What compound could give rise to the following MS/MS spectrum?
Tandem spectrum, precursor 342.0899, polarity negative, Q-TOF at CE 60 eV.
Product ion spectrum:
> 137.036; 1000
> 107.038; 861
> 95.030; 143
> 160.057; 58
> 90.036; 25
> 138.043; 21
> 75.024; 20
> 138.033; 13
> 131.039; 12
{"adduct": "[M-H]-", "neutral_mass": "343.0968", "precursor_ion": "C17H13FN3O4-", "formula": "C17H14FN3O4", "rdbe": "12", "groups": "amide; nitro; benzene ring; aryl fluoride", "smiles": "O=C(Nc1cccc([N+](=O)[O-])c1)C(=O)NC1(c2cccc(F)c2)CC1"}
